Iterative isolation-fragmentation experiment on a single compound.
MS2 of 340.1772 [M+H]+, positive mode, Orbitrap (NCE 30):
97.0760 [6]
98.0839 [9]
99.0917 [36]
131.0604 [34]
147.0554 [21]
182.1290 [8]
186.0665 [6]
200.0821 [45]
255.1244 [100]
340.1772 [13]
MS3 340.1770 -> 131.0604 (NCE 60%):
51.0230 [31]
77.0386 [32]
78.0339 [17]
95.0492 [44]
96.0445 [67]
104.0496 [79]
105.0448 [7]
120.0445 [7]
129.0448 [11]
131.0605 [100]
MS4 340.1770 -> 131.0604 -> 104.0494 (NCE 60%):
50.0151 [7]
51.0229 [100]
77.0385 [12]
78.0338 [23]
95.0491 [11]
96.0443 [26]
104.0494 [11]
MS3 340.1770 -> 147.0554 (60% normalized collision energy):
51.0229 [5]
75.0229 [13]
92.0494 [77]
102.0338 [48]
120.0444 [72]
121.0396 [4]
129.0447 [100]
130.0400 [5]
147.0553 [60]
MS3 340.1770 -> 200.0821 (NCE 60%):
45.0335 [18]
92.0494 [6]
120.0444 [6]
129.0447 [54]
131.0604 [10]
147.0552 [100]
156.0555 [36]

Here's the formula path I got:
C18H22N5O2+ -(C10H15N3O2)-> C8H7N2+ -(CHN)-> C7H6N+
C18H22N5O2+ -(C7H12N2O)-> C11H10N3O+
Give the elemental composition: C18H21N5O2
Deduced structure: C=CCNC(=O)CN1CCN(C(=O)c2nccc3cccnc23)CC1
Identified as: 2-[4-(1,7-naphthyridine-8-carbonyl)piperazin-1-yl]-N-(prop-2-en-1-yl)acetamide
